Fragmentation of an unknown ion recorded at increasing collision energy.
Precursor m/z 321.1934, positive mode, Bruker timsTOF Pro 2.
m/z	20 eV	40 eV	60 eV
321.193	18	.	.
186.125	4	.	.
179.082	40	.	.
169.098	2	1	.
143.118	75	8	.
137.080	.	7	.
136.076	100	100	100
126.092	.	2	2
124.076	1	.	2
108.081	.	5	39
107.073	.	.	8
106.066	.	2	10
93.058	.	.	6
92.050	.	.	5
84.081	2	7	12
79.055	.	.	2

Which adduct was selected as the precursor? [M+H]+. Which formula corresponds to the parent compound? C16H24N4O3. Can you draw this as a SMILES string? C(=O)(NCc1ccc(C)n(C)c1=O)N1CCCC(NC(C)=O)C1.
